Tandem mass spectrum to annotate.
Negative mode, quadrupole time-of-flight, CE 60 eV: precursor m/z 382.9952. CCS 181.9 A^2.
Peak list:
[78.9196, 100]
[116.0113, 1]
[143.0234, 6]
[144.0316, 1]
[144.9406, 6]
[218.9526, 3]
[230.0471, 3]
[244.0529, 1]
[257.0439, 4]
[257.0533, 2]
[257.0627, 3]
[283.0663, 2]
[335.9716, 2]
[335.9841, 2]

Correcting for [M-H]-, the parent compound comes out at 382.9952 + 1.0073 = 384.0025 Da.
Elemental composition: C17H10BrFN4O, +0.7 ppm, RDBE 14.
Fragment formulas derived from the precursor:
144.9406 C3H2BrN2-, loss of C14H7FN2O
143.0234 C8H3N2O-, loss of C9H6BrFN2
78.9196 Br-, loss of C17H9FN4O; bromide
Cleavage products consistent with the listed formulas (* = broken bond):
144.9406 *n1cc(Br)cn1
143.0234 *C(=O)Nc1ccc(C#N)cc1*
Formula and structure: C17H10BrFN4O; N#Cc1ccc(NC(=O)c2cccc(-n3cc(Br)cn3)c2)c(F)c1
